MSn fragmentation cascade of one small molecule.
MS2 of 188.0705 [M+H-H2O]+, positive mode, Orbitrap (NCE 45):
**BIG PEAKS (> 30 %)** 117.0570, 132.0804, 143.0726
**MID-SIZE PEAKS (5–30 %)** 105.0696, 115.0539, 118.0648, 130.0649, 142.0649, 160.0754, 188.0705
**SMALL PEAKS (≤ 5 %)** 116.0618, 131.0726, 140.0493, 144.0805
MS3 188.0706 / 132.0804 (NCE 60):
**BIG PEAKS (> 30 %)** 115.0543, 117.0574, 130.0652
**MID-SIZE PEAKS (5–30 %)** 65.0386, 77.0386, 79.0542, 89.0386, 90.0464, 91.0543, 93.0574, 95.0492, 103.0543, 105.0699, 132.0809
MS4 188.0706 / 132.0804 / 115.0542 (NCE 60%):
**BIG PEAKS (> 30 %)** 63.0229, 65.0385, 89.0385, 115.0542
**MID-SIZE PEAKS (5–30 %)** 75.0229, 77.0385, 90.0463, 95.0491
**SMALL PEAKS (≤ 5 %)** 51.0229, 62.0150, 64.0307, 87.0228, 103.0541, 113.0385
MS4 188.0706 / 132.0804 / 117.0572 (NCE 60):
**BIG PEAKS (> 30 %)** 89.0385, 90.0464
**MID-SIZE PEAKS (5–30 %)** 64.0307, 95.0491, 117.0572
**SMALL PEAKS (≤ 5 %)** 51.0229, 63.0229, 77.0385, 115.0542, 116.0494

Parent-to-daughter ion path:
C11H10NO2+, minus C2O2 gives C9H10N+, minus H3N gives C9H7+
C11H10NO2+, minus C2O2 gives C9H10N+, minus CH3 gives C8H7N+
{"formula": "C11H11NO3", "smiles": "O=C(O)Cn1cc(CO)c2ccccc21"}
